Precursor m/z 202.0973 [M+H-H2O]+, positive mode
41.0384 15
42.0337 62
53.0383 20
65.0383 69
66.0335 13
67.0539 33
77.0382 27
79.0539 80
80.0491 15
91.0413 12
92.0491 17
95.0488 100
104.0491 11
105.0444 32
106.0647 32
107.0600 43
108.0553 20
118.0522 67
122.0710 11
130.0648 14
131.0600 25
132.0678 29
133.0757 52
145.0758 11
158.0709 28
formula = C11H13N3O2
smiles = Cc1cc(C(=O)O)c(C)n1-c1cnn(C)c1
instrument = Orbitrap ID-X
collision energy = NCE 60%
